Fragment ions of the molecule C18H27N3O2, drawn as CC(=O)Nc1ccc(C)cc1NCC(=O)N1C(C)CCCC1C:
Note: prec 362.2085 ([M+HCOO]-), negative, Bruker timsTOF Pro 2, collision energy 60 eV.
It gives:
#m/z	INTENSITY (%)	Annotation
110.097	14	C7H12N-
131.061	100	C8H7N2-
133.077	3	C8H9N2-
159.056	7	C9H7N2O-
161.072	17	C9H9N2O-
